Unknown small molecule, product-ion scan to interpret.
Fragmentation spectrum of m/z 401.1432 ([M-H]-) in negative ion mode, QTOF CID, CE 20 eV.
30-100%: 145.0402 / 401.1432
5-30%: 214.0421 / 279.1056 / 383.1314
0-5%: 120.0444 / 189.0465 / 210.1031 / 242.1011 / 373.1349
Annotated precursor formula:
C23H18FN4O2-
Neutral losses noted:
H2O (water) to 383.1314
Formula:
C23H19FN4O2
Ring/double-bond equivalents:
16
What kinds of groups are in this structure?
amide; benzene ring; pyridine; aryl fluoride
Enter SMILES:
O=C(NC1(c2noc(-c3cnc4c(F)cccc4c3)n2)CCCC1)c1ccccc1
